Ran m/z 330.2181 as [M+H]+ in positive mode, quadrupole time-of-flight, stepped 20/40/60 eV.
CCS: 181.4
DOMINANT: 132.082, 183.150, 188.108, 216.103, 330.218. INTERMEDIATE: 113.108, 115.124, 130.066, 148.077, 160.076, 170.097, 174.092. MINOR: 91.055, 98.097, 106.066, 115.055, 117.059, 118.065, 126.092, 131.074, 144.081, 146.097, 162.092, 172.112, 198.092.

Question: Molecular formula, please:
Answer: C19H27N3O2
Question: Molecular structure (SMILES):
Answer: CC1CN(C(=O)CCCN2C(=O)CCc3ccccc32)CC(C)N1
Question: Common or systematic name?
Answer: 1-[4-(3,5-dimethylpiperazin-1-yl)-4-oxobutyl]-1,2,3,4-tetrahydroquinolin-2-one
